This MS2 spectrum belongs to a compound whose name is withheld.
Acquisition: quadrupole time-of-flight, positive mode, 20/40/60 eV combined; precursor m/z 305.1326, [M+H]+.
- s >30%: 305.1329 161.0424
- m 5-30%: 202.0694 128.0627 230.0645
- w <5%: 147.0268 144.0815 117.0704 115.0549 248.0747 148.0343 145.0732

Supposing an [M+H]+ ion, M works out to 305.1326 - 1.0073 = 304.1253 Da.
42 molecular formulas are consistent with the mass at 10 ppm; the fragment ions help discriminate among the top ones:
C7H22FN6O2PS +2.2 ppm, 98%
C10H19F3N2O5 +2.4 ppm, 76%
C16H20N2O2S +2.5 ppm, 98%
C9H17FN8OS +7.6 ppm, 96%
C11H18F2N6S -9.4 ppm, 89%
Coverage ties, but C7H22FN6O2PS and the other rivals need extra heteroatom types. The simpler C16H20N2O2S is right (+2.5 ppm; RDBE 8).
Candidate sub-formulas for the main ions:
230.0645 C13H12NOS+, loss of C3H9NO
202.0694 C12H12NS+, loss of C4H9NO2
Substructures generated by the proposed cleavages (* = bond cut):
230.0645 *C(=O)Cc1sc(C)nc1-c1ccc(C)cc1
202.0694 *Cc1sc(C)nc1-c1ccc(C)cc1
Spectrum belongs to N-(1-hydroxypropan-2-yl)-2-[2-methyl-4-(4-methylphenyl)-1,3-thiazol-5-yl]acetamide (C16H20N2O2S); structure given as Cc1ccc(-c2nc(C)sc2CC(=O)NC(C)CO)cc1.
